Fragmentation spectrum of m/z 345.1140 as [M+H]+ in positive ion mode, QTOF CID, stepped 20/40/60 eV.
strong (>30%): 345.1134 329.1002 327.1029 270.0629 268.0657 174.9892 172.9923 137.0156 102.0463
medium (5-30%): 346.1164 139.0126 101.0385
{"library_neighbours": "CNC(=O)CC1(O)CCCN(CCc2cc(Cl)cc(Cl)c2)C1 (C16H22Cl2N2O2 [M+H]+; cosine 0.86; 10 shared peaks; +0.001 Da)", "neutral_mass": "344.1058", "formula": "C16H22Cl2N2O2", "fragments": "327.1029 C16H21Cl2N2O+, 268.0657 C14H16Cl2N+, 172.9923 C8H7Cl2+, 137.0156 C8H6Cl+, 102.0463 C8H6+, 101.0385 C8H5+", "smiles": "CNC(=O)CC1(O)CCCN(CCc2c(Cl)cccc2Cl)C1"}
